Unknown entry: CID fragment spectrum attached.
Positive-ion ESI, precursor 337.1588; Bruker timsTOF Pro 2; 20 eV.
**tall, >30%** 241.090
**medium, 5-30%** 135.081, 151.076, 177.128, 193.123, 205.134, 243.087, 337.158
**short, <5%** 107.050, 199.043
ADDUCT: [M+H]+
FRAGMENTS: 241.090 C12H17O3S+, 177.128 C12H17O+, 135.081 C9H11O+
FORMULA: C17H24N2O3S
RDBE: 7
SMILES: CCCOc1ccc(S(=O)(=O)n2nc(C)cc2C)cc1C(C)C
